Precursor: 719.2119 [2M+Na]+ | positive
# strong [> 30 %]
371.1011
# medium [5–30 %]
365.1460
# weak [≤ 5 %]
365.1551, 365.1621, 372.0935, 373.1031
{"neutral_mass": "348.1110", "formula": "C20H16N2O4", "fragments": "371.1011 C20H16N2NaO4+", "instrument": "Bruker timsTOF Pro 2", "collision_energy": "20 eV", "ccs": "258.8"}
